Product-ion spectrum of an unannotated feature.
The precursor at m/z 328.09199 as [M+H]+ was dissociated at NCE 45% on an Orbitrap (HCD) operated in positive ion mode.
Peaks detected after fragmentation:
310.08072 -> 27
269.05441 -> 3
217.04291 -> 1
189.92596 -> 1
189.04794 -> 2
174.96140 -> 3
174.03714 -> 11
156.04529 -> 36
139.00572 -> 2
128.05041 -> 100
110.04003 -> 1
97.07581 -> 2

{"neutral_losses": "H2O (water) to 310.08072", "formula": "C17H14FN3OS", "smiles": "Cc1nc(-c2cccc(NC(=O)c3cc(C)c(F)cn3)c2)cs1"}
